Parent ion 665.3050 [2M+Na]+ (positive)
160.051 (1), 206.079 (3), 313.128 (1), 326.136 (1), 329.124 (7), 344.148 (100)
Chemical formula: C17H23NO5. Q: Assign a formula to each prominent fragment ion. 344.148 C17H23NNaO5+. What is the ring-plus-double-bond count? 7. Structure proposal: COc1cc(C)ccc1OCCC(=O)N1CCC(C)(C(=O)O)C1. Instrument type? Bruker timsTOF Pro 2. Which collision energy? 60 eV. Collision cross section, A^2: 242.5.
